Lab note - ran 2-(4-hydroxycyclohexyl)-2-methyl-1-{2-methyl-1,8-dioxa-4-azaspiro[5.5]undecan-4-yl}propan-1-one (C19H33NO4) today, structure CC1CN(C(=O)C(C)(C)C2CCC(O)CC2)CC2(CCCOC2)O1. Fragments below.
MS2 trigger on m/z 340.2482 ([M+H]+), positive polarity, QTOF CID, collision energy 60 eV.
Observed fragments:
65.0392:3 67.0549:20 77.0393:11 79.0549:30 81.0704:100 95.0860:9 97.0650:21 123.1170:25
CCS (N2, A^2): 182.2
